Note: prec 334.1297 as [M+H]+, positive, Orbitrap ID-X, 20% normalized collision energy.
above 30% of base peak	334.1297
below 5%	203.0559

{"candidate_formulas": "C10H16F5N5O2 (0.0 ppm), C18H15N5O2 (-0.5 ppm), C13H15F4N5O (+3.5 ppm), C9H24ClN5O4S (-4.0 ppm), C15H21F2NO3S (+4.2 ppm); 29 CHNOPSFCl formulas within 5 ppm", "formula": "C18H15N5O2", "rdbe": "14", "smiles": "Cc1ccc(-c2nnc(Cc3nc(-c4ccncc4)no3)o2)cc1C", "name": "4-(5-{[5-(3,4-dimethylphenyl)-1,3,4-oxadiazol-2-yl]methyl}-1,2,4-oxadiazol-3-yl)pyridine"}
